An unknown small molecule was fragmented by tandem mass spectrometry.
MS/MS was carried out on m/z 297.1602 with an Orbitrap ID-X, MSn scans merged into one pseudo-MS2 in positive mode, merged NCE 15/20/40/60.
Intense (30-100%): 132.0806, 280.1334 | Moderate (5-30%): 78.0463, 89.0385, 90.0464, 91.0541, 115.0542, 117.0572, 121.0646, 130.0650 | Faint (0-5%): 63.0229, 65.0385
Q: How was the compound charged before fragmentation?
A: [M+H]+
Q: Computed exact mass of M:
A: 296.1525
Q: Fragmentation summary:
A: 280.1334 C18H18NO2+, 132.0806 C9H10N+, 121.0646 C8H9O+, 117.0572 C8H7N+, 115.0542 C9H7+
Q: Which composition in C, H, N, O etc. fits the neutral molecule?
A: C18H20N2O2
Q: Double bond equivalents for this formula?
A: 10
Q: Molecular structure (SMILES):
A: COc1cccc(CC(=O)NC2Cc3ccccc3C2N)c1
